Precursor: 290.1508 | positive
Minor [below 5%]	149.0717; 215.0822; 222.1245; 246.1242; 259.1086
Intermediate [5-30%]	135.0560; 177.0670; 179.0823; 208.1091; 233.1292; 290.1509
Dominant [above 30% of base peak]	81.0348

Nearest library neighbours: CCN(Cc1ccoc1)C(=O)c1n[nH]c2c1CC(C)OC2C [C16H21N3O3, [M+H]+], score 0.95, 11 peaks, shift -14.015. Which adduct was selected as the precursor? [M+H]+. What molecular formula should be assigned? C15H19N3O3. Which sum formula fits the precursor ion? C15H20N3O3+. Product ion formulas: 208.1091 C10H14N3O2+; 179.0823 C9H11N2O2+; 177.0670 C9H9N2O2+; 135.0560 C7H7N2O+; 81.0348 C5H5O+. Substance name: rac-(5R,7S)-N-[(furan-3-yl)methyl]-N,5,7-trimethyl-1H,4H,5H,7H-pyrano[3,4-c]pyrazole-3-carboxamide. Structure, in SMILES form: c1(CN(C)C(=O)c2n[nH]c3c2CC(C)OC3C)ccoc1. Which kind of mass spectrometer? Bruker timsTOF Pro 2. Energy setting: stepped 20/40/60 eV. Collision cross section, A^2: 167.5.
